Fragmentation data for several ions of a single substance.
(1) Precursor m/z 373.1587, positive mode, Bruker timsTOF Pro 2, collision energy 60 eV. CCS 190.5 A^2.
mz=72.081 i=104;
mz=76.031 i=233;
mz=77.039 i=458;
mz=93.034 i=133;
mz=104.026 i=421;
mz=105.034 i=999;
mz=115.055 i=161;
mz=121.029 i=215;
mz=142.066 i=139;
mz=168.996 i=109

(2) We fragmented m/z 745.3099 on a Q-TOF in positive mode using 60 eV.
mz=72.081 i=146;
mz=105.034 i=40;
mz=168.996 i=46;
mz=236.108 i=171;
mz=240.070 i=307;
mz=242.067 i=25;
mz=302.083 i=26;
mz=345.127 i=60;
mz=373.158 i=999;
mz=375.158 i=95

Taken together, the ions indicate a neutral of 372.1514 from 373.1587 as [M+H]+; 372.1513 from 745.3099 as [2M+H]+.
formula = C20H24N2O3S
fragments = from the [2M+H]+ precursor, 373.158 C20H25N2O3S+; 240.070 C11H14NO3S+; 236.108 C16H14NO+; 168.996 C7H5O3S+; 72.081 C4H10N+
smiles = CCN(CC)S(=O)(=O)c1cccc(C(=O)N2CCc3ccccc3C2)c1
